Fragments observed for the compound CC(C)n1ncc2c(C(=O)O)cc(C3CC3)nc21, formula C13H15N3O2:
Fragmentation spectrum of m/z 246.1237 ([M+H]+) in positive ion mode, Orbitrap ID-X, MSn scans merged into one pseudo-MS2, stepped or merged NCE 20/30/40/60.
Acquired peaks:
DOMINANT [above 30% of base peak]	204.077 [C10H10N3O2+]
INTERMEDIATE [5-30%]	77.038 91.054 95.049 148.076 246.123 [C13H16N3O2+]
MINOR [below 5%]	79.054 104.049 105.045 120.081 158.071 [C9H8N3+]
